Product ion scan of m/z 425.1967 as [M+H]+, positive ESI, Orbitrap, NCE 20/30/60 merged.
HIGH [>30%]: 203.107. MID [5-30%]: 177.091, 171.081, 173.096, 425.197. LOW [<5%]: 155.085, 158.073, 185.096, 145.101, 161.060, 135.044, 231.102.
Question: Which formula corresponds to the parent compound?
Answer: C25H28O6
Question: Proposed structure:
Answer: CC1(C)Oc2cc(O)c(C(=O)Cc3ccc4c(c3OC)C=CC(C)(C)O4)cc2CC1O
Question: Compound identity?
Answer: Dihydromunduletone
